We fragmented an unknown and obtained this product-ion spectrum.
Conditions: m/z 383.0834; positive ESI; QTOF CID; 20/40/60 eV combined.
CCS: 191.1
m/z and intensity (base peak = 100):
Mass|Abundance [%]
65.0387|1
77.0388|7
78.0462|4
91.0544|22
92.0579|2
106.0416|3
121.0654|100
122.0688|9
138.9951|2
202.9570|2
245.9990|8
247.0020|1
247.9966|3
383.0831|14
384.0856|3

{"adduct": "[M+H]+", "precursor_ion": "C17H20ClN2O4S+", "diagnostic_ions": "91.0544 = benzyl/tropylium, 77.0388 = phenyl", "formula": "C17H19ClN2O4S", "rdbe": "9", "smiles": "COc1cccc(CNC(=O)c2cc(S(=O)(=O)N(C)C)ccc2Cl)c1"}
